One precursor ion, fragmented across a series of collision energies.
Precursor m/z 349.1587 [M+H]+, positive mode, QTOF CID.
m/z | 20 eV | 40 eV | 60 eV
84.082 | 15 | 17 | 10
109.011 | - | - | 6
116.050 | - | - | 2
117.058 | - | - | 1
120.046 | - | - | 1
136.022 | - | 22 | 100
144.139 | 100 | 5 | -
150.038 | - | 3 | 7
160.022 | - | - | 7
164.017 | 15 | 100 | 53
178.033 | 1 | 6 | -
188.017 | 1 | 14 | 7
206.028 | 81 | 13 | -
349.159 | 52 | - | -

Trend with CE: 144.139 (C8H18NO+) dominant early, 136.022 (C7H6NS+) dominant late.
Question: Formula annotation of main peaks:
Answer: 206.028 C10H8NO2S+, 188.017 C10H6NOS+, 164.017 C8H6NOS+, 144.139 C8H18NO+, 136.022 C7H6NS+, 84.082 C5H10N+
Question: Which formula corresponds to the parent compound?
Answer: C18H24N2O3S
Question: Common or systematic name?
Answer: 2-[2-oxo-2-(3-propoxypiperidin-1-yl)ethyl]-3,4-dihydro-2H-1,4-benzothiazin-3-one
Question: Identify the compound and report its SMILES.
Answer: C1C(OCCC)CCCN1C(=O)CC1Sc2ccccc2NC1=O
